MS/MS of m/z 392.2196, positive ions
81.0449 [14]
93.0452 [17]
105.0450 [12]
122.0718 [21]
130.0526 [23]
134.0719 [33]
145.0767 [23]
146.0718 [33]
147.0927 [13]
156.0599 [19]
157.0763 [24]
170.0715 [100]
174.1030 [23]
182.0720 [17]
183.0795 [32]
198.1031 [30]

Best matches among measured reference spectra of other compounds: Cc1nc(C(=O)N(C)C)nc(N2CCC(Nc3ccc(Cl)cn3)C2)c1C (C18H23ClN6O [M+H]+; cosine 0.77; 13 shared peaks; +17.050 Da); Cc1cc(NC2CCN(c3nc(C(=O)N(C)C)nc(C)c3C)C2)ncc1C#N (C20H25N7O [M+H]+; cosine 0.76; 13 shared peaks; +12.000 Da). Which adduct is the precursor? [M+H]+. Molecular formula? C21H25N7O. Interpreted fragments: 198.1031 C12H12N3+; 174.1030 C10H12N3+; 170.0715 C10H8N3+; 157.0763 C10H9N2+; 146.0718 C8H8N3+; 145.0767 C9H9N2+; 134.0719 C7H8N3+; 130.0526 C8H6N2+. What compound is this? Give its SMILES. Cc1nc(C(=O)N(C)C)nc(N2CCC(Nc3ccnc4cccnc34)C2)c1C. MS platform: Bruker timsTOF Pro 2. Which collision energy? 60 eV. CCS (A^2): 189.8.
